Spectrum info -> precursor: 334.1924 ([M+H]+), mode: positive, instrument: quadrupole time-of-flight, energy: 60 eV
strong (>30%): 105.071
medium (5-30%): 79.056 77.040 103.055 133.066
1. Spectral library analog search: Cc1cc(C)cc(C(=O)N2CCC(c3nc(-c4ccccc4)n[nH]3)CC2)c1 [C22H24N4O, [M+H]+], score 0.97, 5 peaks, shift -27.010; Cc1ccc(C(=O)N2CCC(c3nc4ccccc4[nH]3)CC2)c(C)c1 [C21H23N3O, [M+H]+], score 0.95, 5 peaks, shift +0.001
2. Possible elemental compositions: C15H28ClF4N (+1.4 ppm), C13H25ClFN7 (+2.2 ppm), C21H23N3O (+3.0 ppm), C17H29ClFNO2 (-5.9 ppm); 25 CHNOPSFCl formulas within 10 ppm
3. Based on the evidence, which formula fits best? C21H23N3O
4. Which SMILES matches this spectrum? Cc1ccc(C)c(C(=O)N2CCN(Cc3ccc(C#N)cc3)CC2)c1
